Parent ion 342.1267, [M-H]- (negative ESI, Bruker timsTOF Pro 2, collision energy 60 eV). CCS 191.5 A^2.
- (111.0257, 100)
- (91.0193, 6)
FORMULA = C18H18FN3O3
FRAGMENTS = 111.0257 C6H4FO-; 91.0193 C6H3O-
NAME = 6-(4-fluorophenoxy)-N-{[(2R)-6-oxopiperidin-2-yl]methyl}pyridine-3-carboxamide
SMILES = O=C1CCCC(CNC(=O)c2ccc(Oc3ccc(F)cc3)nc2)N1
